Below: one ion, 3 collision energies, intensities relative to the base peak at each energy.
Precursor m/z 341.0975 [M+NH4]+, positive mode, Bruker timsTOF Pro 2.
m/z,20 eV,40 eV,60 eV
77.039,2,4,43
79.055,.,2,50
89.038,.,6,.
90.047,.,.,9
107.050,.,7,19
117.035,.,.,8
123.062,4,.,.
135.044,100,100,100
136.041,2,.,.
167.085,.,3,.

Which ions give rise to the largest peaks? 135.044 C8H7O2+, 79.055 C6H7+
Determine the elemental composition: C15H14FNO4S
Annotated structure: Cc1cccc(F)c1S(=O)(=O)NCc1cccc(C(=O)O)c1
What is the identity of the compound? 3-[(2-fluoro-6-methylbenzenesulfonamido)methyl]benzoic acid
